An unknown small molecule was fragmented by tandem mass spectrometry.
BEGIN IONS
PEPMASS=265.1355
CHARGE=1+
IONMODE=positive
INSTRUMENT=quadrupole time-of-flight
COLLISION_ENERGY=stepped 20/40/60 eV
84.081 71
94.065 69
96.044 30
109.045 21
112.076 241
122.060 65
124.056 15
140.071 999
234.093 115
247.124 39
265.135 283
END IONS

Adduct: [M+H]+
Neutral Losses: CH5N (methylamine) to 234.093
Formula: C14H17FN2O2
Groups: amide, lactam, benzene ring, aryl fluoride
Smiles: Cc1cc(NC(=O)C2CCN(C)C(=O)C2)ccc1F
